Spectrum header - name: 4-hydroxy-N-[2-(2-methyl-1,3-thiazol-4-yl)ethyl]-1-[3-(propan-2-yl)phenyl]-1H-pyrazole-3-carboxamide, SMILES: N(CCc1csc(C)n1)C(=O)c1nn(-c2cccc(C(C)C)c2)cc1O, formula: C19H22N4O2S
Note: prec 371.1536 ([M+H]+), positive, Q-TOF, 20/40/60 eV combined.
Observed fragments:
{85.011=148; 91.055=55; 104.050=29; 114.038=204; 119.086=56; 126.038=559; 128.034=32; 130.066=36; 131.072=40; 132.045=51; 143.064=192; 146.097=33; 159.060=29; 214.074=36; 229.098=970; 353.144=45; 371.155=999}
